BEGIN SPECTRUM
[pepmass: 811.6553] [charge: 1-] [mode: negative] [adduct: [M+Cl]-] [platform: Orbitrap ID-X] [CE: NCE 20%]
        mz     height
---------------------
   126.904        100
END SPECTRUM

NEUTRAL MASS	776.6867
FORMULA	C15H11I4NO4
DIAGNOSTIC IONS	126.904 = iodide
CLASS	Carboxylic acids and derivatives / Amino acids, peptides, and analogues
SMILES	C(c1cc(I)c(Oc2cc(I)c(O)c(I)c2)c(I)c1)C(N)C(=O)O
NAME	L-thyroxine
REPORTED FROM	Homo sapiens
